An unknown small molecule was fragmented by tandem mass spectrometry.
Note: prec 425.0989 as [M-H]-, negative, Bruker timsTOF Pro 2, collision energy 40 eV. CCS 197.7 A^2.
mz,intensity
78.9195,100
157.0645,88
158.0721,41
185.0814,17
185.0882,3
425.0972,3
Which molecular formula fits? C21H23BrN4O. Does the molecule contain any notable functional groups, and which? secondary amine; benzene ring; pyridine; imidazole; aryl bromide. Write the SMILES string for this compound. Brc1ccc(C2(CNC(c3cccnc3)c3ncc[nH]3)CCOCC2)cc1.
